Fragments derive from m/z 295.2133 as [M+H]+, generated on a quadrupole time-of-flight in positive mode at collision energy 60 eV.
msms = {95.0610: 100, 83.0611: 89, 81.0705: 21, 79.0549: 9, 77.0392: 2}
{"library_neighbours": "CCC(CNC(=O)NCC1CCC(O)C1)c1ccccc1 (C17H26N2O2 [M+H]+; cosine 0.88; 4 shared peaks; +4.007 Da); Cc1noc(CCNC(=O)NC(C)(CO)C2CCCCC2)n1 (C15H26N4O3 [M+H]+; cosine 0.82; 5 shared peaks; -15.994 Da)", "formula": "C15H26N4O2", "rdbe": "5", "groups": "alcohol, urea, pyrazole", "smiles": "Cn1cc(CNC(=O)NC(C)(CO)C2CCCCC2)cn1"}
